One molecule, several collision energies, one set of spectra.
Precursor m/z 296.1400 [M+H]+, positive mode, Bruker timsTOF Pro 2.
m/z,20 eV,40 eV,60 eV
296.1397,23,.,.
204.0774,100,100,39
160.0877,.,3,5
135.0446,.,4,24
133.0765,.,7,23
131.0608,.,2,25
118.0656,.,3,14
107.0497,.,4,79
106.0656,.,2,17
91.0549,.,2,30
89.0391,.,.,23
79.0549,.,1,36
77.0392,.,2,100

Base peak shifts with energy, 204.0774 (C10H10N3O2+) first, then 77.0392 (C6H5+) at the top of the ramp.
Question: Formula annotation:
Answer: C17H17N3O2
Question: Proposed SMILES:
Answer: C#CCC1(OC(=O)c2ccc(-n3cncn3)c(C)c2)CCC1
